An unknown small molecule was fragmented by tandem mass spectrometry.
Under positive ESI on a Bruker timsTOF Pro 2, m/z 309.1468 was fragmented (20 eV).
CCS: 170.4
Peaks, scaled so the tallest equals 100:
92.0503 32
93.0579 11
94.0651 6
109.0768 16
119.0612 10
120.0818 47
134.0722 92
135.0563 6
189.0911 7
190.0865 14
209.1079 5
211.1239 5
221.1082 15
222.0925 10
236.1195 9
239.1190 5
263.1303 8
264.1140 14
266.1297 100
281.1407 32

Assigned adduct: [M+H]+. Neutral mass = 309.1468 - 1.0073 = 308.1395 Da.
Formula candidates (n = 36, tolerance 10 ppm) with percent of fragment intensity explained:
C13H17FN6O2 -0.6 ppm, 93%
C14H21N4O2P -2.2 ppm, 90%
C15H21ClN4O -2.8 ppm, 80%
C16H16N6O +3.1 ppm, 100%
C11H16F4N6 +7.4 ppm, 88%
The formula C16H16N6O best accounts for the observed fragments, at +3.1 ppm and RDBE 12.
Fragment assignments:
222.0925 C15H12NO+, loss of CH5N5
221.1082 C15H13N2+, loss of CH4N4O
189.0911 C8H9N6+, loss of C8H8O
135.0563 C7H7N2O+, loss of C9H10N4
120.0818 C8H10N+, loss of C8H7N5O
119.0612 C7H7N2+, loss of C9H10N4O
109.0768 C6H9N2+, loss of C10H8N4O
93.0579 C6H7N+, loss of C10H10N5O
92.0503 C6H6N+, loss of C10H11N5O
Fragments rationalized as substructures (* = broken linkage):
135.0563 *C(=O)NCc1ccccn1
109.0768 *NCc1ccccn1
93.0579 *Cc1ccccn1
92.0503 *Cc1ccccn1
Identified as O=C(NCc1ccccn1)C(Cc1ccccc1)n1cnnn1 (molecular formula C16H16N6O).
